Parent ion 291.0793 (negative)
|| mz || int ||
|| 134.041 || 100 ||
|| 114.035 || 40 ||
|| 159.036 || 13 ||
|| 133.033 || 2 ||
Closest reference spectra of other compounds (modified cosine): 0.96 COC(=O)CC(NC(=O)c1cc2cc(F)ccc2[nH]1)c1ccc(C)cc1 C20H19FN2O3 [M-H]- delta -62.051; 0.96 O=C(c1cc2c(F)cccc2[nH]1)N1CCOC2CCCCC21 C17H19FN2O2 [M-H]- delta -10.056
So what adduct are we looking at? [M-H]-
exact_mass_neutral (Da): 292.0859
Candidate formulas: C9H16F4N2O2S (-1.0 ppm), C14H13FN2O4 (+2.2 ppm), C22H12O (-7.7 ppm); 47 CHNOPSFCl formulas within 10 ppm
Which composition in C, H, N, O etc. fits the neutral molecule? C14H13FN2O4
Product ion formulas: 159.036 C9H4FN2-, 134.041 C8H5FN-, 114.035 C8H4N-
Which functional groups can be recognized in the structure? carboxylic acid, amide, benzene ring, indole, morpholine, aryl fluoride
Resolved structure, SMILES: O=C(O)C1CN(C(=O)c2cc3c(F)cccc3[nH]2)CCO1
Instrument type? Bruker timsTOF Pro 2
Which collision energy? 60 eV
Collision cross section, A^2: 162.7
